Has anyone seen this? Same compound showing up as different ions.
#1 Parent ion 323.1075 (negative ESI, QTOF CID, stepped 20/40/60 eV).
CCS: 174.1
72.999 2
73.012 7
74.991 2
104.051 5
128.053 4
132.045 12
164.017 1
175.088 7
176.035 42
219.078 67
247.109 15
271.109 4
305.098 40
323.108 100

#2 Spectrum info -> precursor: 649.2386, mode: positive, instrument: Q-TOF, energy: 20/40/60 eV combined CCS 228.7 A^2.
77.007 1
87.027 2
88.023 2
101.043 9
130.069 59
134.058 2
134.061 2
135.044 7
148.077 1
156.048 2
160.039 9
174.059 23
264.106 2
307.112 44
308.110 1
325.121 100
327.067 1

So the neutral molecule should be 324.1148 from 323.1075 as [M-H]-, 324.1157 from 649.2386 as [2M+H]+.
Q: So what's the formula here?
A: C15H20N2O4S
Q: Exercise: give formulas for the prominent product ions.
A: from the [M-H]- precursor, 305.098 C15H17N2O3S-; 247.109 C13H15N2O3-; 219.078 C11H11N2O3-; 176.035 C9H6NO3-; 132.045 C8H6NO-
Q: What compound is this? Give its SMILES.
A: CC1CN(C(=O)NCc2cccc(C(=O)O)c2)CCS(=O)C1
